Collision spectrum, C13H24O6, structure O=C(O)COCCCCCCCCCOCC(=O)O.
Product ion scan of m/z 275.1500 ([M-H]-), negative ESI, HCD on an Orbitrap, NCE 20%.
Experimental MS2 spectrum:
275.149 100
217.144 22
75.008 3
